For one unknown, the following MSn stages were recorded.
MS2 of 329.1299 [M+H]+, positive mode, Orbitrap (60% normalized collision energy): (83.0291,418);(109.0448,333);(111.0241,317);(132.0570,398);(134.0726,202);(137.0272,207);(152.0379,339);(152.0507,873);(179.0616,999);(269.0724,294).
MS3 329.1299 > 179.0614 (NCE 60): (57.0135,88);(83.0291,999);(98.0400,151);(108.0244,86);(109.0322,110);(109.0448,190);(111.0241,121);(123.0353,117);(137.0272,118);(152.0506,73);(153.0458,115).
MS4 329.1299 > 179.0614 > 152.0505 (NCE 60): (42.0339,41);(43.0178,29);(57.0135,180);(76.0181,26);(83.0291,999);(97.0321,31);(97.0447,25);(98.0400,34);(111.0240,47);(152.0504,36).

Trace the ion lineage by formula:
C18H18FN2O3+ -(C9H10O2)-> C9H8FN2O+ -(CHN)-> C8H7FNO+
1. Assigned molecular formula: C18H17FN2O3
2. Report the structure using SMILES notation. Fc1ccc2nc(N3CCOC(c4ccc(OC)cc4)C3)oc2c1
